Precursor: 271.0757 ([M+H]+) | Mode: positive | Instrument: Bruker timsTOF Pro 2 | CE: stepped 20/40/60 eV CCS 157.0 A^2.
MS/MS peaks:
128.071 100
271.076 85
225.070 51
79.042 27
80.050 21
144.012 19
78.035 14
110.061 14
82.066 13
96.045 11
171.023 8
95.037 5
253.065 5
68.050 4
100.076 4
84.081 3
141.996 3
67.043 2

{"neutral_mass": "270.0674", "fragments": "225.070 C10H13N2O2S+, 128.071 C6H10NO2+, 79.042 C5H5N+", "formula": "C11H14N2O4S", "name": "1-(pyridine-3-sulfonyl)piperidine-3-carboxylic acid", "smiles": "O=C(O)C1CCCN(S(=O)(=O)c2cccnc2)C1"}
